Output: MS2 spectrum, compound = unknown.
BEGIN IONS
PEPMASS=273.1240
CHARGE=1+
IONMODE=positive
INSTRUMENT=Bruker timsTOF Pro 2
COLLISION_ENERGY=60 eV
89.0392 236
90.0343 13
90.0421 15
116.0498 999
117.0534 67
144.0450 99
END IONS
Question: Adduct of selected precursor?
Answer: [M+H]+
Question: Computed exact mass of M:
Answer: 272.1161
Question: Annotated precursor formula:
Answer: C15H17N2O3+
Question: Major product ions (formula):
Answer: 144.0450 C9H6NO+; 116.0498 C8H6N+
Question: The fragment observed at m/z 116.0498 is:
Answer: C8H6N+
Question: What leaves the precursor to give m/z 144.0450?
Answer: C6H11NO2
Question: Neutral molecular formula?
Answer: C15H16N2O3
Question: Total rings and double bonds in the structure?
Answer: 9
Question: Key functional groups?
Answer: carboxylic acid, amide, benzene ring, indole, piperidine
Question: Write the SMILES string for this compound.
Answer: O=C(O)C1CCCN(C(=O)c2ccc3[nH]ccc3c2)C1
